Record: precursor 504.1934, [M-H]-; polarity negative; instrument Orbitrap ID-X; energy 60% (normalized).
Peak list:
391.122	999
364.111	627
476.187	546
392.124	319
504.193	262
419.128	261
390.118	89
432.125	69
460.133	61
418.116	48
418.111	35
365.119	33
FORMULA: C29H24FN7O
SMILES: CC(C)CC(=O)Nc1cncc(-c2ccc3[nH]nc(-c4nc5c(-c6cccc(F)c6)cncc5[nH]4)c3c2)c1
NAME: Adavivint
